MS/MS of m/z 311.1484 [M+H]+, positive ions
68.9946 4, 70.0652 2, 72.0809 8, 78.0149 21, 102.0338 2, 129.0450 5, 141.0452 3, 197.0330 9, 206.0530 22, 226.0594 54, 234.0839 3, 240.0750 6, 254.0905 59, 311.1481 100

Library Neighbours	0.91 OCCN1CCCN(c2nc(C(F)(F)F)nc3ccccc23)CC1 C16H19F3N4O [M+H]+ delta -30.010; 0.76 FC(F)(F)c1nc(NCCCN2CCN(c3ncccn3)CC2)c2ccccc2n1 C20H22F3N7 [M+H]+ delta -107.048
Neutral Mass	310.1405
Formula	C15H17F3N4
Fragments	254.0905 C12H11F3N3+, 226.0594 C10H7F3N3+, 206.0530 C10H6F2N3+, 197.0330 C9H4F3N2+, 72.0809 C4H10N+
Rdbe	8
Groups	tertiary amine; benzene ring; pyrimidine; trifluoromethyl
Smiles	C1CN(C)CCN(c2nc(C(F)(F)F)nc3ccccc23)C1
Name	4-(4-methyl-1,4-diazepan-1-yl)-2-(trifluoromethyl)quinazoline
Instrument	Bruker timsTOF Pro 2
Collision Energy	stepped 20/40/60 eV
Ccs	163.0
